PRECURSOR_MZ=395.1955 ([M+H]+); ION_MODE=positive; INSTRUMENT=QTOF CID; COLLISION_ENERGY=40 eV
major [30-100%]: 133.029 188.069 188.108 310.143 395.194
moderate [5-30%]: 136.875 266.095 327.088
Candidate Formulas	C23H26N2O4 (-2.6 ppm), C11H23F5N8O2 (+4.6 ppm), C19H33F2O2PS (-6.3 ppm); 90 CHNOPSFCl formulas within 10 ppm
Formula	C23H26N2O4
Fragments	310.143 C19H20NO3+; 188.108 C12H14NO+; 188.069 C11H10NO2+; 133.029 C8H5O2+
Smiles	COc1cc2c(cc1OC)CCN(C(=O)c1cccc(C(=O)NC3CC3)c1)CC2
